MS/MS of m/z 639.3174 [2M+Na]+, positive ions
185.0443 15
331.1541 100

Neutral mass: 308.1637. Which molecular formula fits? C18H20N4O. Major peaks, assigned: 331.1541 C18H20N4NaO+; 185.0443 C7H6N4NaO+. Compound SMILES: CCc1ccc(C(C)(C)NC(=O)c2cn3cccnc3n2)cc1. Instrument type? Bruker timsTOF Pro 2. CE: 40 eV. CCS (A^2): 251.0.
